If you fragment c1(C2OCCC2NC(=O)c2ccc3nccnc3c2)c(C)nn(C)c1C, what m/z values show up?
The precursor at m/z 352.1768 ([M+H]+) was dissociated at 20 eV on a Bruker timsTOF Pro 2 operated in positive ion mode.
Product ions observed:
mz         INTENSITY  ion
111.0919   31.1       C6H11N2+
157.0401   38.4       C9H5N2O+
178.1347   11.1       C10H16N3+
242.0926   100.0      C13H12N3O2+
334.1668   10.9       C19H20N5O+
352.1775   65.0       C19H22N5O2+
